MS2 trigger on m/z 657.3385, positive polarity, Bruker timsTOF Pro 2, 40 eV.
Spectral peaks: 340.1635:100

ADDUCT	[2M+Na]+
FORMULA	C17H23N3O3
FRAGMENTS	340.1635 C17H23N3NaO3+
RDBE	8
